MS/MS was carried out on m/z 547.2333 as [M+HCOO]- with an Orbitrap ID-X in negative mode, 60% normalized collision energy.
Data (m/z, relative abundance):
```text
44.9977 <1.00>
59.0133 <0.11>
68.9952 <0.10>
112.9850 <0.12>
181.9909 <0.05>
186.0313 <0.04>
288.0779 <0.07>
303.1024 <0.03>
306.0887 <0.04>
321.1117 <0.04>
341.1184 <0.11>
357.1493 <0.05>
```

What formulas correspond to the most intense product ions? 186.0313 C11H6O3-; 59.0133 C2H3O2-; 44.9977 CHO2-. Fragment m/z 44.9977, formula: CHO2-. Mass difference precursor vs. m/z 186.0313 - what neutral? C18H30FO6. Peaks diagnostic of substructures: 59.0133 = acetate or sugar cross-ring ion. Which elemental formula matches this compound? C28H35FO7. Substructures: ester; ketone; alcohol; steroid-type tetracycle. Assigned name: amcinonide. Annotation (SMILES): CC(=O)OCC(=O)C12OC3(CCCC3)OC1CC1C3CCC4=CC(=O)C=CC4(C)C3(F)C(O)CC12C.
